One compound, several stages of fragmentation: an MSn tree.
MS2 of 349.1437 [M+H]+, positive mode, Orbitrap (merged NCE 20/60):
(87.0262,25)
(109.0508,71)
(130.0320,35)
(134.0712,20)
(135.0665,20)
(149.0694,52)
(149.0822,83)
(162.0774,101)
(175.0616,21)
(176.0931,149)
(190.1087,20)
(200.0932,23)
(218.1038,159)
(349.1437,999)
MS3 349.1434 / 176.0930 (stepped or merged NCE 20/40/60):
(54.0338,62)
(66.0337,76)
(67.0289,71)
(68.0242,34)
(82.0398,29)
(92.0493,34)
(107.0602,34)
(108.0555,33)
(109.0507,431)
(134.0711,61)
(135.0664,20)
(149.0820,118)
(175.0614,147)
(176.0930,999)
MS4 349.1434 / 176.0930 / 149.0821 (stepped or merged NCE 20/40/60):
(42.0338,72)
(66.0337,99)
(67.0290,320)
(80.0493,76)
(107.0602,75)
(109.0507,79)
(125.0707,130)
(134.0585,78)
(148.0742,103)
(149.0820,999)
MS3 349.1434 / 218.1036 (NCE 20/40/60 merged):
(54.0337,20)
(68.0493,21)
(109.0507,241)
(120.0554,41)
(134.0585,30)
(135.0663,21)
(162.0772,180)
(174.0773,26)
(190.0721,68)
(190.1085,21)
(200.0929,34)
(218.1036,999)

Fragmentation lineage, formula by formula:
C15H21N6O2S+, minus C7H11NO2S gives C8H10N5+, minus CHN gives C7H9N4+
C15H21N6O2S+, minus C5H9NOS gives C10H12N5O+
FORMULA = C15H20N6O2S
SMILES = Cc1cc(N2CCOC(C(=O)N3CCSCC3)C2)n2ncnc2n1
